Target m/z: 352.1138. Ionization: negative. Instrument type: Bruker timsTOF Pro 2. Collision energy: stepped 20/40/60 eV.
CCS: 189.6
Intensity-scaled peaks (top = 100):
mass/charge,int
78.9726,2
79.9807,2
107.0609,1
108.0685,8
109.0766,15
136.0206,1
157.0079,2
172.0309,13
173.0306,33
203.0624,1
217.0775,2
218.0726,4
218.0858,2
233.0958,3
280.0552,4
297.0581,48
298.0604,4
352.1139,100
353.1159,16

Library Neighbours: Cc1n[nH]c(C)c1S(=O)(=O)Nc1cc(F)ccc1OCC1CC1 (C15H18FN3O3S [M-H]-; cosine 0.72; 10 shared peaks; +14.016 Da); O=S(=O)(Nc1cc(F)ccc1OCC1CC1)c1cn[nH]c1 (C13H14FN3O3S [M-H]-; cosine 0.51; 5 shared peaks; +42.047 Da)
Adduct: [M-H]-
Formula: C16H20FN3O3S
Name: N-[2-(cyclopropylmethoxy)-5-fluorophenyl]-1,3,5-trimethyl-1H-pyrazole-4-sulfonamide
Smiles: c1(C)nn(C)c(C)c1S(=O)(=O)Nc1cc(F)ccc1OCC1CC1
